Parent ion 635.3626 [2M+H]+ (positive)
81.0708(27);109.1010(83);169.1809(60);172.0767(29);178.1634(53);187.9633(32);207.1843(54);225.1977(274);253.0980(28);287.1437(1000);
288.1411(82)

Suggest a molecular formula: C14H27N3O3S. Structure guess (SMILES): CNS(=O)(=O)NCC(=O)N1CCCC1CC1CCCCC1. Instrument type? Bruker timsTOF Pro 2. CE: 60 eV. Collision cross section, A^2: 243.1.
